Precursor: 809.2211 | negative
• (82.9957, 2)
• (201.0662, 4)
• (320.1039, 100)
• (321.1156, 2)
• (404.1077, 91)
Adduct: [2M-H]-
Neutral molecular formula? C22H19N3O3S
Which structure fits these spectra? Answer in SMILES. N(C(=O)c1ccc(NC(=O)c2cccs2)cc1)c1cccc(C(=O)NC2CC2)c1
Instrument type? Bruker timsTOF Pro 2
Collision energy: 60 eV
Collision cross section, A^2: 285.5
